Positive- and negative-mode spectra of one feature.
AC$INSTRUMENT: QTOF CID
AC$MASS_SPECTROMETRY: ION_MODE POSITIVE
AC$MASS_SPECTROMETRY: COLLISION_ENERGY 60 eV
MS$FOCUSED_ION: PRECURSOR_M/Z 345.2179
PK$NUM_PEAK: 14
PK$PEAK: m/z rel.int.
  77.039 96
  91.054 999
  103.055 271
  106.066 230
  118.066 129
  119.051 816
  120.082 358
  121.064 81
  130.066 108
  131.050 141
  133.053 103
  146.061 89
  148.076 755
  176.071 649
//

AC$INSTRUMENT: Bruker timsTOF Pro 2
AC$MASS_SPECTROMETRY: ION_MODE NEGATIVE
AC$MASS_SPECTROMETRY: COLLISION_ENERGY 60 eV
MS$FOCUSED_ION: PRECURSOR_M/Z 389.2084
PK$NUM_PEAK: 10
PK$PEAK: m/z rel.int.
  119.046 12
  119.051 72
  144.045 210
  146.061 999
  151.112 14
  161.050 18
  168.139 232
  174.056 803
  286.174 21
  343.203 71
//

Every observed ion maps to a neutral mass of 344.2106 from 345.2179 as [M+H]+; 344.2102 from 389.2084 as [M+HCOO]-.
FORMULA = C20H28N2O3
FRAGMENTS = from the [M+H]+ precursor, 176.071 C10H10NO2+; 148.076 C9H10NO+; 120.082 C8H10N+; 119.051 C8H7O+; 91.054 C7H7+
SMILES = CC(NC(=O)CC1CCC(C)(C)CC1)c1ccc2c(c1)NC(=O)CO2
